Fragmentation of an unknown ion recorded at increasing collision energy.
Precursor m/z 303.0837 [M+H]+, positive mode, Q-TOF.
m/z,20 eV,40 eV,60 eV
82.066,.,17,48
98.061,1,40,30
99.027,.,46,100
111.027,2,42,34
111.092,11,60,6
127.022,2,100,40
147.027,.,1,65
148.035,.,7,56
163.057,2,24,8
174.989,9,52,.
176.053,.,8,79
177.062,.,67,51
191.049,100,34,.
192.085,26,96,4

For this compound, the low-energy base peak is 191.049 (C6H11N2O3S+) and the high-energy base peak is 99.027 (C5H7S+).
Identify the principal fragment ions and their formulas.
191.049 C6H11N2O3S+; 174.989 C6H7O2S2+; 111.092 C6H11N2+; 111.027 C6H7S+; 99.027 C5H7S+; 98.061 C5H8NO+; 82.066 C5H8N+
Proposed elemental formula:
C12H18N2O3S2
Best-matching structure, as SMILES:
CNC(=O)C1CCN(S(=O)(=O)c2cc(C)c(C)s2)C1
